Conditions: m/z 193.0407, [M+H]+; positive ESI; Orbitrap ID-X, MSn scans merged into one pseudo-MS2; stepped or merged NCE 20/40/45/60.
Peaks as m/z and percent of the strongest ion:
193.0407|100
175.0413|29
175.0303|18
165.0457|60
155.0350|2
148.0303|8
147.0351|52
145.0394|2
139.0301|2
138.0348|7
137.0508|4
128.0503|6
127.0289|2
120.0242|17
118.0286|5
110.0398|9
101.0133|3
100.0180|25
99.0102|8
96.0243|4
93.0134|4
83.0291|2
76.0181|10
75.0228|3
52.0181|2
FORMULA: C9H5FN2O2
NAME: 7-fluoroquinoxaline-5-carboxylic acid
SMILES: O=C(O)c1cc(F)cc2nccnc12
